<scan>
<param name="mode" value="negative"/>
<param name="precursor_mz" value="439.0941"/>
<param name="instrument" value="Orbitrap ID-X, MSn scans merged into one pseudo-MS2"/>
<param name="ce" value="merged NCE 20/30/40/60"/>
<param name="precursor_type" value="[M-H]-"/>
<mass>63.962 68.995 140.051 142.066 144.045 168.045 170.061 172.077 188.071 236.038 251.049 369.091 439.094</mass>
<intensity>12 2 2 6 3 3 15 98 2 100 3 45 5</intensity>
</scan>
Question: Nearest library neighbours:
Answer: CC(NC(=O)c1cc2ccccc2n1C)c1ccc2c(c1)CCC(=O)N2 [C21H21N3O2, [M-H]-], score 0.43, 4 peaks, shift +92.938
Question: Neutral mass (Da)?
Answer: 440.1018
Question: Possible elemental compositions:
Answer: C20H19F3N2O4S (-0.9 ppm), C16H22ClF5O6 (-2.6 ppm), C14H25Cl2F3N4O2S (-3.1 ppm); 163 CHNOPSFCl formulas within 5 ppm
Question: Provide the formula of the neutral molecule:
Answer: C20H19F3N2O4S
Question: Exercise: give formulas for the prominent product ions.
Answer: 369.091 C19H17N2O4S-; 236.038 C11H10NO3S-; 172.077 C11H10NO-; 170.061 C11H8NO-; 142.066 C10H8N-; 63.962 O2S-
Question: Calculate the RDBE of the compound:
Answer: 11
Question: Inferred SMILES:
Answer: O=C1CCc2cc(S(=O)(=O)NCC(O)(c3ccccc3)C(F)(F)F)cc3c2N1CC3
